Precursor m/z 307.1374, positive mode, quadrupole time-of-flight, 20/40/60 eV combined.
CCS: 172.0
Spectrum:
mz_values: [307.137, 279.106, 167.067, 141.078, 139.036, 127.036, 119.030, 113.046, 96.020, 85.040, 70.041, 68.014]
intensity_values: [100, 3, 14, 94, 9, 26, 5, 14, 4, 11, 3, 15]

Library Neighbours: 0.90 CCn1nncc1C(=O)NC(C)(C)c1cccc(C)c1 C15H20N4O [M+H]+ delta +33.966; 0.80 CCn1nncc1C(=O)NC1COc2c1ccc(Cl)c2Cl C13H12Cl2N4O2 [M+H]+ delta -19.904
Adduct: [M+H]+
Candidate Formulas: C15H16F2N4O (+3.0 ppm), C17H22O3S (+3.8 ppm), C12H23ClN4OS (+6.6 ppm), C11H22ClF3N2O2 (-6.8 ppm); 32 CHNOPSFCl formulas within 10 ppm
Formula: C15H16F2N4O
Groups: amide, benzene ring, aryl fluoride
Smiles: CCn1nncc1C(=O)NC1(c2ccc(F)cc2F)CCC1
